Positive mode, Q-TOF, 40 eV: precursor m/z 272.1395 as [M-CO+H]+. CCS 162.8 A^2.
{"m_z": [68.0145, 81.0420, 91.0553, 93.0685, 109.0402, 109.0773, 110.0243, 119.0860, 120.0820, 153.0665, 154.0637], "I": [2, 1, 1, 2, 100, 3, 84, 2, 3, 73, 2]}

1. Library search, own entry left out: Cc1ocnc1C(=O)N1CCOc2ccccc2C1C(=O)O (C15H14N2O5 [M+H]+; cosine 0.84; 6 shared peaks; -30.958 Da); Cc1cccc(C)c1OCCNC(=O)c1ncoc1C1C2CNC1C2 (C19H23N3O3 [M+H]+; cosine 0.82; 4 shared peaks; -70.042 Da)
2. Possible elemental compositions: C16H17N3O3 (+0.5 ppm), C12H21F3NO2P (+3.1 ppm), C11H17F4N3O2 (+4.8 ppm), C13H24ClF2NS (-4.9 ppm), C15H22ClNO3 (-5.6 ppm); 31 CHNOPSFCl formulas within 10 ppm
3. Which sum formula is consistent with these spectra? C16H17N3O3
4. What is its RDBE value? 10
5. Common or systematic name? 4-(5-methyl-1,3-oxazole-4-carbonyl)-3-(2-methylphenyl)piperazin-2-one
6. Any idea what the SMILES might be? c1ccc(C2C(=O)NCCN2C(=O)c2ncoc2C)c(C)c1
